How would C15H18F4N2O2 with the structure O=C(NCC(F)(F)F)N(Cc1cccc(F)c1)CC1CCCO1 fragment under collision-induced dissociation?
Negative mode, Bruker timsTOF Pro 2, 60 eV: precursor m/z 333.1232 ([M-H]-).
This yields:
# s [30-100%]
95.0311, 75.0244 [C6H3-], 109.0465 [C7H6F-], 76.0008 [C2F2N-], 103.9967
# m [5-30%]
134.0412 [C8H5FN-], 89.0403
# w [0-5%]
134.0570, 148.0554 [C9H7FN-], 83.0499 [C5H7O-], 134.0371, 136.0569 [C8H7FN-], 126.0075
Collision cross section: 171.9
